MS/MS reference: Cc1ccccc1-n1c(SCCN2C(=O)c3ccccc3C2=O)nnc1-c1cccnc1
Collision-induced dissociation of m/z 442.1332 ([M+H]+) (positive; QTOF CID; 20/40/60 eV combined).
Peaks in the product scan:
strong (>30%): 174.055 442.134 147.044
medium (5-30%): 130.029 129.034
weak (<5%): 133.029 102.034
CCS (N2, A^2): 205.5
